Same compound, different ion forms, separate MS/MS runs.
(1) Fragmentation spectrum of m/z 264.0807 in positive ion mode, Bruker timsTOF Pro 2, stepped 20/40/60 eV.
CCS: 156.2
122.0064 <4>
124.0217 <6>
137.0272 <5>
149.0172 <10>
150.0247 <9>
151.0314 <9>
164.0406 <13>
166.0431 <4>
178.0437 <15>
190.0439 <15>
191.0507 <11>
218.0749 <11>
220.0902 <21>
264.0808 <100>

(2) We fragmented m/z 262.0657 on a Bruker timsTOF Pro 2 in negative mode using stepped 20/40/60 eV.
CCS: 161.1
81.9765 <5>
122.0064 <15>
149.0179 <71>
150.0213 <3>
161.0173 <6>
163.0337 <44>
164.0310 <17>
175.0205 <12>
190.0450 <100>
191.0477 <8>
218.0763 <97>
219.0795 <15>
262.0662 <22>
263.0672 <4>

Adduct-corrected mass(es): 263.0734 from 264.0807 as [M+H]+, 263.0730 from 262.0657 as [M-H]-.
{"formula": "C12H13N3O2S", "fragments": "from the [M-H]- precursor, 218.0763 C11H12N3S-; 190.0450 C9H8N3S-; 163.0337 C8H7N2S-; 161.0173 C8H5N2S-; 149.0179 C7H5N2S-", "smiles": "Cc1cc2c(N3CCCC3C(=O)O)ncnc2s1"}
